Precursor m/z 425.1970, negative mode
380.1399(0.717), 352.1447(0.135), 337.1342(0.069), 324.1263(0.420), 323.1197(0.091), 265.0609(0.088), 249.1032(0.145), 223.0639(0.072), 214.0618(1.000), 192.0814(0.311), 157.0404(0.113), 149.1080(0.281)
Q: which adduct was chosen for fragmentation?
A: [M-H]-
Q: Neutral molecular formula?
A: C26H26N4O2
Q: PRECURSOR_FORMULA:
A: C26H25N4O2-
Q: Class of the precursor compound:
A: Indolecarboxylic acids and derivatives
Q: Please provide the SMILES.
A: CNC(=O)c1ccc2c(C(=Nc3cccc(CN(C)C)c3)c3ccccc3)c(O)[nH]c2c1
Q: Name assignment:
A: MEK inhibitor
Q: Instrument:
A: Orbitrap ID-X
Q: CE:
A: 60% (normalized)
